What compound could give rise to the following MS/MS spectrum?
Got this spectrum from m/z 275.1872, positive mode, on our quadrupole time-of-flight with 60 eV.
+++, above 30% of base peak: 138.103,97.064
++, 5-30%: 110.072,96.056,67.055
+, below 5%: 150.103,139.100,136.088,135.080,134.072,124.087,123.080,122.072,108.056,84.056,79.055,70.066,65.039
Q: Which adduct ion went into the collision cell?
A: [M+H]+
Q: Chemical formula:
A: C15H22N4O
Q: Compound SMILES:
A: Cn1cnnc1C1CCCN(C(=O)CC2C=CCC2)C1
Q: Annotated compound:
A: 2-(cyclopent-2-en-1-yl)-1-[3-(4-methyl-4H-1,2,4-triazol-3-yl)piperidin-1-yl]ethan-1-one
